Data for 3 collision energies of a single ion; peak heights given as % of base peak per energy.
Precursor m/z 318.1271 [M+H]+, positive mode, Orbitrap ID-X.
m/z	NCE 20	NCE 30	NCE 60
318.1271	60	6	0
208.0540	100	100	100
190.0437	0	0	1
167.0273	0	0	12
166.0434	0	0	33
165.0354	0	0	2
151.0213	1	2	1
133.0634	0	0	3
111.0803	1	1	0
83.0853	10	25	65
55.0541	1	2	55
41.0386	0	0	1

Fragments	208.0540 C9H10N3OS+, 166.0434 C7H8N3S+, 83.0853 C6H11+, 55.0541 C4H7+
Formula	C16H19N3O2S
Smiles	CC(=O)Nc1ccc2nc(NC(=O)C3CCCCC3)sc2c1
